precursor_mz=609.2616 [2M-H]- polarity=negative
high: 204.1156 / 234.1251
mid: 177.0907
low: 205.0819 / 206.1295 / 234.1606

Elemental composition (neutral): C13H18F3N3O2. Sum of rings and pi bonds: 5. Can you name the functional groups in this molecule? amide, alcohol, pyrimidine, trifluoromethyl. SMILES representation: c1(C(C)C)ncncc1C(=O)N(CC)CC(O)C(F)(F)F. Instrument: Bruker timsTOF Pro 2. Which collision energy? 40 eV. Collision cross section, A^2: 229.1.
